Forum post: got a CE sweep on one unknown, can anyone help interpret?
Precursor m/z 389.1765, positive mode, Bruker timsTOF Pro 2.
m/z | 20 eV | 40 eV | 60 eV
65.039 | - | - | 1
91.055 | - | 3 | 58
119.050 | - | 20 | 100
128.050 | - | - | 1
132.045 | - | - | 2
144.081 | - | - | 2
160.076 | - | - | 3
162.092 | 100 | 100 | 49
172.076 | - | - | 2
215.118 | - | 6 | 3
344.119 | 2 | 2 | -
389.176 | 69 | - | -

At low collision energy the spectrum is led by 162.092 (C10H12NO+); at high energy, 119.050 (C8H7O+) takes over.
1. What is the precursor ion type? [M+H]+
2. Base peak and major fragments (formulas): 162.092 C10H12NO+, 119.050 C8H7O+, 91.055 C7H7+
3. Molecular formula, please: C18H24N6O2S
4. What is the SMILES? CN(C)Cc1ccccc1C(=O)N1CCN(CC(=O)Nc2nncs2)CC1
5. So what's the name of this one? 2-(4-{2-[(dimethylamino)methyl]benzoyl}piperazin-1-yl)-N-(1,3,4-thiadiazol-2-yl)acetamide
